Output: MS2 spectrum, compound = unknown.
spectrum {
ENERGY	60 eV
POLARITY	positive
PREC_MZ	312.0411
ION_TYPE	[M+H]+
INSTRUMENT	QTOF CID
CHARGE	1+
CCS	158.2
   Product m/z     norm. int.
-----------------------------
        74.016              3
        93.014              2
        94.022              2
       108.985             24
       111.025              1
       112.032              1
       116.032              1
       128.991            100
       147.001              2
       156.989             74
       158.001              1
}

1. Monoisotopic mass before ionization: 311.0336
2. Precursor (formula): C12H11ClF4NO2+
3. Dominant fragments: 108.985 C6H2Cl+
4. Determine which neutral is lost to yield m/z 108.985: C6H9F4NO2
5. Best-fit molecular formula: C12H10ClF4NO2
6. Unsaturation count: 6
7. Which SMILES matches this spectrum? O=C(c1ccc(F)cc1Cl)N1CCC(O)(C(F)(F)F)C1
